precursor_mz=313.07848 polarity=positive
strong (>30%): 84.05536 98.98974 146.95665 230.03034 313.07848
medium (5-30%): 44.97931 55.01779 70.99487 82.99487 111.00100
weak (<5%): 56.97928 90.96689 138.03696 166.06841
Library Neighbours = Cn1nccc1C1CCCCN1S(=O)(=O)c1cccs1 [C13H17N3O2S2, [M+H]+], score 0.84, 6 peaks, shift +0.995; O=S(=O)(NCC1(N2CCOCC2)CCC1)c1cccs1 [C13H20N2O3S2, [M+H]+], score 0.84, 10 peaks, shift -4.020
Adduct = [M+H]+
Formula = C12H16N4O2S2
Name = 2-(4-METHYL-4H-1,2,4-TRIAZOL-3-YL)-1-(THIOPHENE-2-SULFONYL)PIPERIDINE
Smiles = c1csc(S(=O)(=O)N2CCCCC2c2nncn2C)c1
Instrument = Orbitrap ID-X, MSn scans merged into one pseudo-MS2
Collision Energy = merged NCE 20/30/40/60
